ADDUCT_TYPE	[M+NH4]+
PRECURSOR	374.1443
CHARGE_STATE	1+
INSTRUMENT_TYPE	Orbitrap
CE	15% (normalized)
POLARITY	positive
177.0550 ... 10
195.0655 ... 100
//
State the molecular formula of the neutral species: C16H20O9. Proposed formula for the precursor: C16H24NO9+. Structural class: Organic oxygen compounds > Organooxygen compounds > Carbohydrates and carbohydrate conjugates. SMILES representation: OC1C(O)C(CO)OC(Oc2cc(OC)ccc2C=CC(=O)O)C1O.
